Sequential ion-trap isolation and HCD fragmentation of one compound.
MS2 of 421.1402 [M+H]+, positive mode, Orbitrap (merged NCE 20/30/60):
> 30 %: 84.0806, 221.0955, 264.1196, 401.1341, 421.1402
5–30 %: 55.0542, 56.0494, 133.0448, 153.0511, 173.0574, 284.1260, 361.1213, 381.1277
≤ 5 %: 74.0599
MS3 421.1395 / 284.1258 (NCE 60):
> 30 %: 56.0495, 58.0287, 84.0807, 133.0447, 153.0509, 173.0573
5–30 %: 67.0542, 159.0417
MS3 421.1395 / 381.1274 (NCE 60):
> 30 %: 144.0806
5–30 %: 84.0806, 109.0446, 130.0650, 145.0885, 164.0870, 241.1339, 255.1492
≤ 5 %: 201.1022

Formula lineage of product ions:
C18H24F3N2O4S+, minus C3H7NO3S gives C15H17F3NO+
C18H24F3N2O4S+, minus F2H2 gives C18H22FN2O4S+
Molecular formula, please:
C18H23F3N2O4S
What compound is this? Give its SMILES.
CNC(=O)CS(=O)(=O)C1CCN(C(=O)CCc2ccc(C(F)(F)F)cc2)CC1
